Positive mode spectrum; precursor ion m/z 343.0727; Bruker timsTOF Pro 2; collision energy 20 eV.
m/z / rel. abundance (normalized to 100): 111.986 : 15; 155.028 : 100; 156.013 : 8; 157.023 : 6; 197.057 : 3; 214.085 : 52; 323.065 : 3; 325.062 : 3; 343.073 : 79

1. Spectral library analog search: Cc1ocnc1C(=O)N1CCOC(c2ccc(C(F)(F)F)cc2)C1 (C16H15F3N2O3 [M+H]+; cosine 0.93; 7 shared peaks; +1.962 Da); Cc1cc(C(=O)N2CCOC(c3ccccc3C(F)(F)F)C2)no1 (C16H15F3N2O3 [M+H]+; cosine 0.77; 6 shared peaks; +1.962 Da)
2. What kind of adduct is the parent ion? [M+H]+
3. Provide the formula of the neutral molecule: C15H13F3N2O2S
4. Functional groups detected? amide; benzene ring; morpholine; thiazole; trifluoromethyl
5. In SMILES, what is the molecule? O=C(c1cscn1)N1CCOC(c2ccc(C(F)(F)F)cc2)C1
